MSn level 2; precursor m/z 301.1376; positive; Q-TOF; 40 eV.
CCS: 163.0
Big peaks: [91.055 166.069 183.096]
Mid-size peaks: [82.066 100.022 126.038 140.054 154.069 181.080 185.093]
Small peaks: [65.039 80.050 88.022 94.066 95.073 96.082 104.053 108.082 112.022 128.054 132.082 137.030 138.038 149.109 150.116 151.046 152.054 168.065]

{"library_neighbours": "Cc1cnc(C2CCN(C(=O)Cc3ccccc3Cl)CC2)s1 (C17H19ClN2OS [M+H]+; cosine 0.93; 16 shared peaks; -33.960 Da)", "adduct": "[M+H]+", "formula": "C17H20N2OS", "fragments": "183.096 C9H15N2S+, 166.069 C9H12NS+, 91.055 C7H7+", "diagnostic_ions": "91.055 = benzyl/tropylium", "groups": "amide; benzene ring; piperidine; thiazole", "smiles": "Cc1csc(C2CCN(C(=O)Cc3ccccc3)CC2)n1"}
